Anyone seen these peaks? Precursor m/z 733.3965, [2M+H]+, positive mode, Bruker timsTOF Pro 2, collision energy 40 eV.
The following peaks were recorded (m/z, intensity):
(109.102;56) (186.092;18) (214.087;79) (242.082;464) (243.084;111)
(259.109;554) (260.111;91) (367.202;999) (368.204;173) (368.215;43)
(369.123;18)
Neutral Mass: 366.1943
Formula: C22H26N2O3
Fragments: 367.202 C22H27N2O3+; 259.109 C14H15N2O3+; 242.082 C14H12NO3+
Smiles: O=C(CN1C(=O)CC2(CCc3ccccc32)C1=O)NCCC1=CCCCC1
